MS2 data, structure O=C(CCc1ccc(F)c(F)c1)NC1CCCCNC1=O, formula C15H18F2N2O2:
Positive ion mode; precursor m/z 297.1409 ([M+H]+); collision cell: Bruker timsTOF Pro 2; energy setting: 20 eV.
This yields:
# ProductMz|int %|assignment
84.081|12|C5H10N+
112.077|4|C6H10NO+
129.103|100|C6H13N2O+
141.052|4|C8H7F2+
279.132|15|C15H17F2N2O+
297.143|10|C15H19F2N2O2+
CCS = 160.7
